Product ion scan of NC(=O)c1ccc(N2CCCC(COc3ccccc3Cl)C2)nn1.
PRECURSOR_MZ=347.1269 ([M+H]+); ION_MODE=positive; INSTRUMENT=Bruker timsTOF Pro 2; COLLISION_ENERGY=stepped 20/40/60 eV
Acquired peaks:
79.0290  4 C4H3N2+
98.0969  23 C6H12N+
137.0589  11
148.0509  4 C7H6N3O+
151.0622  18 C6H7N4O+
163.0631  6
165.0776  24 C7H9N4O+
176.1184  8 C10H14N3+
177.0773  12 C8H9N4O+
191.0934  9 C9H11N4O+
205.1084  9 C10H13N4O+
219.1244  16 C11H15N4O+
302.0947  5
330.1003  9 C17H17ClN3O2+
347.1277  100 C17H20ClN4O2+
Collision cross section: 177.2
